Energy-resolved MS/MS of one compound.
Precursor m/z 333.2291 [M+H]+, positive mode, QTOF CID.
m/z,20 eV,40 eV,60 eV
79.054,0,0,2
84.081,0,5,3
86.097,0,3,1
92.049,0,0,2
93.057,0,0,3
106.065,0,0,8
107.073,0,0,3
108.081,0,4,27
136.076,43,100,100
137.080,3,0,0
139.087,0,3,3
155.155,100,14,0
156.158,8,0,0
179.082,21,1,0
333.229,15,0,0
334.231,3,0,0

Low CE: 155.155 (C9H19N2+) most intense. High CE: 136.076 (C8H10NO+) most intense.
Question: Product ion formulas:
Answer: 179.082 C9H11N2O2+; 155.155 C9H19N2+; 136.076 C8H10NO+; 108.081 C7H10N+
Question: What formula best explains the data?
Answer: C18H28N4O2
Question: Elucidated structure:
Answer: Cc1ccc(CNC(=O)N2CCN(C3CC3)CC(C)C2)c(=O)n1C
